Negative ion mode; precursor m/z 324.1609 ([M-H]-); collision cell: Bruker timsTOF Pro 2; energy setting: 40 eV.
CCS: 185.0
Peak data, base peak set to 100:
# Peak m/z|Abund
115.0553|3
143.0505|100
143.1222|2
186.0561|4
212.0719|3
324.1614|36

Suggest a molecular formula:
C20H23NO3
Functional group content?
amide; phenol; benzene ring
SMILES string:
O=C(NC1CCOC2(CCCC2)C1)c1cc2ccccc2cc1O
